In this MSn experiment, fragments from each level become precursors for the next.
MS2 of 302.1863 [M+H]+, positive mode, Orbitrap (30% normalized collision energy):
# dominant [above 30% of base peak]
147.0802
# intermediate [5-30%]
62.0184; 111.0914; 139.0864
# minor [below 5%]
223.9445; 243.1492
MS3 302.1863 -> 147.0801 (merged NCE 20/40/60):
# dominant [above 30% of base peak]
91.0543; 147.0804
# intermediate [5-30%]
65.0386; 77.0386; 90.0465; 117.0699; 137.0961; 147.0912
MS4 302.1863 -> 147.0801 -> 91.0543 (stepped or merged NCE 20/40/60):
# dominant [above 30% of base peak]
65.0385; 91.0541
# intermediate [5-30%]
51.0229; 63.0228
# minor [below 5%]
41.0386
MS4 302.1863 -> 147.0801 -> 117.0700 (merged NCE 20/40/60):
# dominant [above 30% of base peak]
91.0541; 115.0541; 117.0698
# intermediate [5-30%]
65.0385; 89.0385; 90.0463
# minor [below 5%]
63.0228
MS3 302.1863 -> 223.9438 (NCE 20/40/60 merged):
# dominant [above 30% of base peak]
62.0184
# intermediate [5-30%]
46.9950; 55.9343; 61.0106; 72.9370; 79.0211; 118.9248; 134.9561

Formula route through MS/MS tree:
C17H24N3O2+ -(C7H13N3O)-> C10H11O+ -(C3H4O)-> C7H7+
C17H24N3O2+ -(C7H13N3O)-> C10H11O+ -(CH2O)-> C9H9+
{"formula": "C17H23N3O2", "smiles": "c1cc(C(=O)N2CC(N3CCNC(=O)C3)C2)ccc1CCC"}
